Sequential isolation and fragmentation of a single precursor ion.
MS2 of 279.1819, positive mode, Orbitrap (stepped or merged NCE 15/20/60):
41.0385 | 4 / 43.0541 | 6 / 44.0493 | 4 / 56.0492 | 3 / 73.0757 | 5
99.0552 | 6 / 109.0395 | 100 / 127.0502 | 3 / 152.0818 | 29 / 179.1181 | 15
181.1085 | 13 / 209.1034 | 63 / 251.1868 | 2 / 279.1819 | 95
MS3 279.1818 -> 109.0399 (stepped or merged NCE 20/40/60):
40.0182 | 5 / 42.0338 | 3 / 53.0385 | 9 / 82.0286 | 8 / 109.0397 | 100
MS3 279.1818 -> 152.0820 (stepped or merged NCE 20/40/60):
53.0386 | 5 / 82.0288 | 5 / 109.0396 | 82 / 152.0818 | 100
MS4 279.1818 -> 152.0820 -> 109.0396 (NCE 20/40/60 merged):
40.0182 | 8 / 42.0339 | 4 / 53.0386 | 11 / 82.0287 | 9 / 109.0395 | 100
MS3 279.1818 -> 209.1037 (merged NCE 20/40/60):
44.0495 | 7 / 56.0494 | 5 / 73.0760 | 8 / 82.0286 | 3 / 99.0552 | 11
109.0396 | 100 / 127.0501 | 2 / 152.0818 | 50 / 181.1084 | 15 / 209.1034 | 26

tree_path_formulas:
C14H23N4O2+ -(C9H18N2O)-> C5H5N2O+
C14H23N4O2+ -(C7H13NO)-> C7H10N3O+ -(C2H5N)-> C5H5N2O+
C14H23N4O2+ -(C5H10)-> C9H13N4O2+
ADDUCT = [M+H]+
FORMULA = C14H22N4O2
SMILES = CCC(CC)n1ncc(C(=O)N2CCNC(=O)C2)c1C
